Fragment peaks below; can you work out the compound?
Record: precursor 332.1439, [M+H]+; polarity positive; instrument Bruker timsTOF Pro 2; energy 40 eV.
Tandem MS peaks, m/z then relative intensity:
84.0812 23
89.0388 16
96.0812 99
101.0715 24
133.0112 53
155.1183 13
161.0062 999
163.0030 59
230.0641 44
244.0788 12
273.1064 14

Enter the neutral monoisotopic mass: 331.1354. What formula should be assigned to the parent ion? C17H22N3O2S+. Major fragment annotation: 230.0641 C13H12NOS+; 161.0062 C9H5OS+; 133.0112 C8H5S+; 96.0812 C6H10N+. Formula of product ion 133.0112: C8H5S+. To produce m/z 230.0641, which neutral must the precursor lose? C4H10N2O. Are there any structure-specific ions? 84.0812 = tetrahydropyridinium (piperidine type). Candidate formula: C17H21N3O2S. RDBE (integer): 9. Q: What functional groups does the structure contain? amide, tertiary amine, benzene ring, piperidine, thiophene. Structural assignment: CNC(=O)CN1CCC(NC(=O)c2csc3ccccc23)CC1.
